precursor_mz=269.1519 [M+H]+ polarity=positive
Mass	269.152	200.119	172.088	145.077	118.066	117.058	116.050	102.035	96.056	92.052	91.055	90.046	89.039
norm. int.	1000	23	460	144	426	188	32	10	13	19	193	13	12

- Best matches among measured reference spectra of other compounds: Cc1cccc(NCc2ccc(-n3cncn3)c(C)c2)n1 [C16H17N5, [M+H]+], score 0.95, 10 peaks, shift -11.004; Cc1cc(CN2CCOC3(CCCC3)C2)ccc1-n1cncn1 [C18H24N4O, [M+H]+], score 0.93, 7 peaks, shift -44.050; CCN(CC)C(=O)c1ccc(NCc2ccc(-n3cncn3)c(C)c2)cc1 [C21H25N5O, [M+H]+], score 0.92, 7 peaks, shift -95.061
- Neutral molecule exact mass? 268.1436
- Which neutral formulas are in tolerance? C13H20F4O (-1.5 ppm), C16H19F3 (+2.8 ppm), C14H16N6 (+3.7 ppm); 20 CHNOPSFCl formulas within 10 ppm
- What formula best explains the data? C14H16N6
- Ion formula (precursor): C14H17N6+
- Best-matching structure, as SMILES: Cc1cc(CNc2ccnn2C)ccc1-n1cncn1
- State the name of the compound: 1-methyl-N-{[3-methyl-4-(1H-1,2,4-triazol-1-yl)phenyl]methyl}-1H-pyrazol-5-amine
- Instrument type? Bruker timsTOF Pro 2
- Collision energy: stepped 20/40/60 eV
- CCS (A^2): 173.5
